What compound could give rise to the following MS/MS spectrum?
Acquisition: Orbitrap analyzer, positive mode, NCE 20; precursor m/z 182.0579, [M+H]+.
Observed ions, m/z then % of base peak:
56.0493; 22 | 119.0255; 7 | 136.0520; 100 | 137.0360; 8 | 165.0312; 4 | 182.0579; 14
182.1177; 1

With [M+H]+ as the ion type, we get M = 182.0579 - 1.0073 = 181.0506.
Mass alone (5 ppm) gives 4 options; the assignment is C5H12NO4P, error +1.3 ppm, RDBE 1.
Given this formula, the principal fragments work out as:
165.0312 C5H10O4P+, loss of ammonia (H3N)
137.0360 C4H10O3P+, loss of CH3NO
136.0520 C4H11NO2P+, loss of formic acid (or H2O + CO) (CH2O2)
119.0255 C4H8O2P+, loss of CH5NO2
56.0493 C3H6N+, loss of C2H7O4P
Name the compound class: Organic acids and derivatives > Carboxylic acids and derivatives > Amino acids, peptides, and analogues
Conclusion: Phosphinothricin, C5H12NO4P, CP(=O)(O)CCC(N)C(=O)O.
